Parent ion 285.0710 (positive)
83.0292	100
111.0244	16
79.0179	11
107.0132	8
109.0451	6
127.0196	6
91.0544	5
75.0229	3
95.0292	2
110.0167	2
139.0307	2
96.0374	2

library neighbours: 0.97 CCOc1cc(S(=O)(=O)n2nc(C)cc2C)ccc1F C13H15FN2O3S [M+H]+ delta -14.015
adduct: [M+H]+
neutral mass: 284.0631
candidate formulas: C12H13FN2O3S (+2.2 ppm), C9H18Cl2N4S (+2.8 ppm), C14H11F3O3 (-8.1 ppm); 46 CHNOPSFCl formulas within 10 ppm
formula: C12H13FN2O3S
diagnostic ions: 109.0451 = fluorobenzyl
smiles: CCOc1cc(S(=O)(=O)n2ccc(C)n2)ccc1F
name: 1-(3-ethoxy-4-fluorobenzenesulfonyl)-3-methyl-1H-pyrazole
instrument: Bruker timsTOF Pro 2
collision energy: 60 eV
ccs: 161.1
